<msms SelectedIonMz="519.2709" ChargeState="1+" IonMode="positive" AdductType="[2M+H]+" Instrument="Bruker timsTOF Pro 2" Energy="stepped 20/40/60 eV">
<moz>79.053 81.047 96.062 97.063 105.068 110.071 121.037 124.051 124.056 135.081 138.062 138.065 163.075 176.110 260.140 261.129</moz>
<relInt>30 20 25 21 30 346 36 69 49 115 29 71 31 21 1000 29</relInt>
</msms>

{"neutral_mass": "259.1321", "formula": "C14H17N3O2", "fragments": "260.140 C14H18N3O2+; 163.075 C10H11O2+; 138.065 C6H8N3O+; 135.081 C9H11O+; 124.051 C5H6N3O+; 110.071 C5H8N3+; 105.068 C8H9+; 79.053 C6H7+", "smiles": "Cc1cc(C)cc(OCC(=O)Nc2c[nH]nc2C)c1", "name": "2-(3,5-dimethylphenoxy)-N-(3-methyl-1H-pyrazol-4-yl)acetamide"}
